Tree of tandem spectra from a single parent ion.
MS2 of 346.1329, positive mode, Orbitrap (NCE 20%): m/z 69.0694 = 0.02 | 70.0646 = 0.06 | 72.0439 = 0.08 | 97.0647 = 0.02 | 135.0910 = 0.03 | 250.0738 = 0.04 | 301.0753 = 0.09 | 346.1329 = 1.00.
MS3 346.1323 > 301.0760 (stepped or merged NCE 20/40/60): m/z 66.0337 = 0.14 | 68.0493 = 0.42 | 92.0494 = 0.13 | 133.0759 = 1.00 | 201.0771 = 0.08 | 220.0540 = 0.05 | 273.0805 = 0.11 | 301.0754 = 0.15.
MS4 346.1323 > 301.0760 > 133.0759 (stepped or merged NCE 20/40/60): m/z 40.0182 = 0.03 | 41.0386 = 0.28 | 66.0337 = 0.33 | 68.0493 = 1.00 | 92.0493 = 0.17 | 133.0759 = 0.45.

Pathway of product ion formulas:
C16H20N5O2S+ -(C2H7N)-> C14H13N4O2S+ -(C6H4N2O2S)-> C8H9N2+
- Which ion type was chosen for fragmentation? [M+H]+
- Molecular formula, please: C16H19N5O2S
- Proposed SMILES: n1c(C(=O)Nc2nc(C)c(C(=O)N(C)C)s2)cc(C)nc1C1CC1
